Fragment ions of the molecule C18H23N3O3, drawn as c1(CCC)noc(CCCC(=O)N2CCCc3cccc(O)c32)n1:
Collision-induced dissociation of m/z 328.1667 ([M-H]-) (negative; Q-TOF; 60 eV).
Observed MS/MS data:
120.045 100 C7H6NO-
148.077 86 C9H10NO-
146.061 10 C9H8NO-
144.045 5 C9H6NO-
132.044 3 C8H6NO-
